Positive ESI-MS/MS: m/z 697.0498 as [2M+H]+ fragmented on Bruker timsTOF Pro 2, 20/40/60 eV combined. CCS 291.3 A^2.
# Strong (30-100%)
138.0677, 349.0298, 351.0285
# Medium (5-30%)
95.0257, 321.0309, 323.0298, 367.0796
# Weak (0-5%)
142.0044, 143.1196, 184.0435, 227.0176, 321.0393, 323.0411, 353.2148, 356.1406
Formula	C14H13BrN4O2
Precursor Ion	C28H27Br2N8O4+
Groups	amide; lactam; benzene ring; piperazine; pyrazole; aryl bromide
Smiles	O=C1NCCN(C(=O)c2cn[nH]c2)C1c1cccc(Br)c1
Name	3-(3-bromophenyl)-4-(1H-pyrazole-4-carbonyl)piperazin-2-one
